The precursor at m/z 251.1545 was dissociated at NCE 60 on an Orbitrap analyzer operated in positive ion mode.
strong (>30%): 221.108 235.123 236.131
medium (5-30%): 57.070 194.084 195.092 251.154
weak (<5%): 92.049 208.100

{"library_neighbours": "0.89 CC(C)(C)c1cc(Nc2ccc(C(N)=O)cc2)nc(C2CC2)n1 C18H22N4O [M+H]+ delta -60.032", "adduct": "[M+H]+", "candidate_formulas": "C17H18N2 (+0.9 ppm), C7H16F2N8 (+2.5 ppm), C9H22N4O2S (+3.5 ppm), C14H19FN2O (-3.7 ppm)", "formula": "C17H18N2", "neutral_losses": "CH3 (a methyl radical) to 236.131", "class": "Organoheterocyclic compounds > Benzimidazoles > Phenylbenzimidazoles", "smiles": "c1(C(C)(C)C)ccc(-c2nc3ccccc3[nH]2)cc1"}
